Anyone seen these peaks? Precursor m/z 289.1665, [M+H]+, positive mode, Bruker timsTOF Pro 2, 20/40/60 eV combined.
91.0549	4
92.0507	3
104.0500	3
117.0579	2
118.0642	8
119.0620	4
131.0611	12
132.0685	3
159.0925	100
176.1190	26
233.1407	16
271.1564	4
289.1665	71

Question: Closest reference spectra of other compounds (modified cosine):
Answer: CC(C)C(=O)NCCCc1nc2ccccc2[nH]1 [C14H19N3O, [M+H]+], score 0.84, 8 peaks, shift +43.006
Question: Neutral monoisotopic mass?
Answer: 288.1586
Question: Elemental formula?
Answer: C15H20N4O2
Question: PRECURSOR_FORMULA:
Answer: C15H21N4O2+
Question: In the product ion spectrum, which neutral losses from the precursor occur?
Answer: H2O (water) to 271.1564
Question: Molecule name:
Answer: N-({[(1-ethyl-1H-1,3-benzodiazol-2-yl)methyl]carbamoyl}methyl)propanamide
Question: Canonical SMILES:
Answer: CCC(=O)NCC(=O)NCc1nc2ccccc2n1CC
